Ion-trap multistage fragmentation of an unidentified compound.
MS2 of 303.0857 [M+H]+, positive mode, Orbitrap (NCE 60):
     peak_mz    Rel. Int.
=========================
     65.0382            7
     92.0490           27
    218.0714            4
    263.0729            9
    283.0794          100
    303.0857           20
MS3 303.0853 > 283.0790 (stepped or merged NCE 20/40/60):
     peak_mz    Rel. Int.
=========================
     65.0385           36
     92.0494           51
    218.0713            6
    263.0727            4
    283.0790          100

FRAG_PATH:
C15H10F3N4+ -(FH)-> C15H9F2N4+
- Based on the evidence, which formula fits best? C15H9F3N4
- Which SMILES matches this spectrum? FC(F)(F)c1nc2ccc(-c3nc4ccccc4[nH]3)cc2[nH]1
- Substance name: 2-(trifluoromethyl)-5,2'-bis(1H-benzimidazole)
